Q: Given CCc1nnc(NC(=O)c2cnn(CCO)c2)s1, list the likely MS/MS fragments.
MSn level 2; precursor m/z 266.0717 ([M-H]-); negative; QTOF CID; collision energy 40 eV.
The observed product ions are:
m/z=81.0465 | rel=7 | assignment=C4H5N2-; m/z=93.0462 | rel=7 | assignment=C5H5N2-; m/z=106.0417 | rel=7 | assignment=C5H4N3-; m/z=111.0567 | rel=14 | assignment=C5H7N2O-; m/z=122.0360 | rel=6 | assignment=C5H4N3O-; m/z=128.0290 | rel=13 | assignment=C4H6N3S-; m/z=135.0306 | rel=9; m/z=136.0512 | rel=15 | assignment=C6H6N3O-; m/z=137.0357 | rel=5 | assignment=C6H5N2O2-; m/z=149.0473 | rel=16; m/z=179.0577 | rel=100
CCS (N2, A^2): 165.6
